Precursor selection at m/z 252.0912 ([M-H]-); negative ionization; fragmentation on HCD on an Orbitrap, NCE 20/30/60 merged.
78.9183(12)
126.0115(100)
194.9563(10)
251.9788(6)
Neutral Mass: 253.0982
Candidate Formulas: C9H19NO5S (+0.3 ppm), C12H16ClN3O (+1.1 ppm), C11H16N3O2P (+1.8 ppm); 8 CHNOPSFCl formulas within 5 ppm
Formula: C12H16ClN3O
Smiles: O=C(Nc1cccc(Cl)c1)NC1CCNCC1
